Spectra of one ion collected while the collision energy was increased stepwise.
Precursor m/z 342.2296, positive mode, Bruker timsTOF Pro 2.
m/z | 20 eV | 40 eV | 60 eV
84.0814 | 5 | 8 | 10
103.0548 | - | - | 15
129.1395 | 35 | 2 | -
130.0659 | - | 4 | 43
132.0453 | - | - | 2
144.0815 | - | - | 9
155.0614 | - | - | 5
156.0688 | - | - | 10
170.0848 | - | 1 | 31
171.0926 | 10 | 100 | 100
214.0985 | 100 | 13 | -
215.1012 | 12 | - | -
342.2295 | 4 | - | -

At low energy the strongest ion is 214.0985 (C12H12N3O+), but at high energy 171.0926 (C11H11N2+) outgrows it.
1. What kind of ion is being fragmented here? [M+H]+
2. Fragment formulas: 214.0985 C12H12N3O+, 171.0926 C11H11N2+, 170.0848 C11H10N2+, 129.1395 C7H17N2+
3. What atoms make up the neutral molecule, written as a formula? C19H27N5O
4. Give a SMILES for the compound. CN(C)C1CCCN(C(=O)NC(c2ccccc2)c2nccn2C)C1
5. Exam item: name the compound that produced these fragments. 3-(dimethylamino)-N-[(1-methyl-1H-imidazol-2-yl)(phenyl)methyl]piperidine-1-carboxamide
